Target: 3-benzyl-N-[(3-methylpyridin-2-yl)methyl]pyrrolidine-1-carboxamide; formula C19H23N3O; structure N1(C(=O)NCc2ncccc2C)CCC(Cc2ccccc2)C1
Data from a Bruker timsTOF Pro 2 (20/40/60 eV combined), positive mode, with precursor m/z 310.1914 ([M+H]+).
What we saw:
77.0390 7 C6H5+
79.0547 9 C6H7+
91.0547 9 C7H7+
106.0656 79 C7H8N+
117.0702 4 C9H9+
145.1015 3 C11H13+
149.0716 100 C8H9N2O+
162.1284 36 C11H16N+
310.1921 3 C19H24N3O+
CCS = 179.6
